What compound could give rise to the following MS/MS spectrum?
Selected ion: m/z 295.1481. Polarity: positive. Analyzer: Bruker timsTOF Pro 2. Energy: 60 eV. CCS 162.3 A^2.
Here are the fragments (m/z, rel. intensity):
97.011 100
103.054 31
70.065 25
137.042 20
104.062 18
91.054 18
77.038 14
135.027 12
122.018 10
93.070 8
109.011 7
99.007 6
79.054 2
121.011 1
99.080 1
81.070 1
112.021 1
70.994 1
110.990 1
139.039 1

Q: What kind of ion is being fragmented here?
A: [M+H]+
Q: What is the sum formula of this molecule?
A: C15H22N2O2S
Q: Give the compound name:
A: N-[1-(oxolan-2-yl)ethyl]-2-(thiophen-2-yl)pyrrolidine-1-carboxamide
Q: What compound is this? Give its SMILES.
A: CC(NC(=O)N1CCCC1c1cccs1)C1CCCO1
